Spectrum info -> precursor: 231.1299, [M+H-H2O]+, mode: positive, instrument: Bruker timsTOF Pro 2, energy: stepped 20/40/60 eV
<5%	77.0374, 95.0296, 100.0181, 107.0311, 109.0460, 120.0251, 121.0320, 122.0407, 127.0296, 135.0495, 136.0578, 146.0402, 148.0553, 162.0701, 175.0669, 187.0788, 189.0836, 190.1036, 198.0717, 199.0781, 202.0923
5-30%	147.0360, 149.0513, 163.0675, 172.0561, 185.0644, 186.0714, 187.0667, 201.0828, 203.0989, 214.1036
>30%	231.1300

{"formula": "C14H17FN2O", "name": "2-fluoro-6-[3-(2-hydroxyethyl)piperidin-1-yl]benzonitrile", "smiles": "N#Cc1c(F)cccc1N1CCCC(CCO)C1"}
